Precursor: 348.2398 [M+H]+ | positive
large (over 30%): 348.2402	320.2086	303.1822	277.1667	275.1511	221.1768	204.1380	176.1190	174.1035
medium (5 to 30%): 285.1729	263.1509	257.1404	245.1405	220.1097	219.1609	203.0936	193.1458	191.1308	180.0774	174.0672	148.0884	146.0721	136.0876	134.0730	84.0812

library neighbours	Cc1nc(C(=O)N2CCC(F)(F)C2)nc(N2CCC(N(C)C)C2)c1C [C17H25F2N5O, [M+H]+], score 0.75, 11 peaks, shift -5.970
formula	C18H29N5O2
smiles	Cc1nc(C(=O)N2CCC(O)CC2)nc(N2CCC(N(C)C)C2)c1C
name	1-{4-[(3R)-3-(dimethylamino)pyrrolidin-1-yl]-5,6-dimethylpyrimidine-2-carbonyl}piperidin-4-ol
instrument	Bruker timsTOF Pro 2
collision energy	40 eV
ccs	186.0
